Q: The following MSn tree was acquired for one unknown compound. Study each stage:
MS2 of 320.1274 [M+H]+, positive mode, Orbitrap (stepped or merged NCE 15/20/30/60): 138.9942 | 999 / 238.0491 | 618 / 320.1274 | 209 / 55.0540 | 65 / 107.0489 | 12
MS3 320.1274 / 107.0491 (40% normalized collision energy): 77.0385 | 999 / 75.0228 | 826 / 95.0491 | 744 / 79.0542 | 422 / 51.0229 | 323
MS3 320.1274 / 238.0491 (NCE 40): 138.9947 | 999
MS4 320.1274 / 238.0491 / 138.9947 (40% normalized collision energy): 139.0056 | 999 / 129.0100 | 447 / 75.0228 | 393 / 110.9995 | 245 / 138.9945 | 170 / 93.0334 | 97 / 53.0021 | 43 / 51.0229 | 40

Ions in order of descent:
C15H19ClN5O+, minus C8H12ClN5 gives C7H7O+
C15H19ClN5O+, minus C6H10 gives C9H9ClN5O+, minus C2H5N5 gives C7H4ClO+
{"formula": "C15H18ClN5O", "smiles": "c1(CNC(=O)c2ccccc2Cl)nnnn1C1CCCCC1"}
